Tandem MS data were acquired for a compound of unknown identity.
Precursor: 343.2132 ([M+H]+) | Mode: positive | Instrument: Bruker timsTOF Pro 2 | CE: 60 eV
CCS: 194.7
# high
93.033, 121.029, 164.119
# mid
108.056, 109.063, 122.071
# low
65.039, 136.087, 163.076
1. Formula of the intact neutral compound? C19H26N4O2
2. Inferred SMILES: CCCOc1ccc(C(=O)NCCc2nnc3n2CCCCC3)cc1
